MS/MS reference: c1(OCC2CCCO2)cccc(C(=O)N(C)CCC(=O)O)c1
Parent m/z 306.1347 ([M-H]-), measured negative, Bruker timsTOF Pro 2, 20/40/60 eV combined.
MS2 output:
strong (>30%): 234.113 [C13H16NO3-] 306.135 [C16H20NO5-]
medium (5-30%): 92.026 [C6H4O-] 150.056 [C8H8NO2-] 177.092 [C11H13O2-]
weak (<5%): 93.034 [C6H5O-]
Collision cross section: 183.8
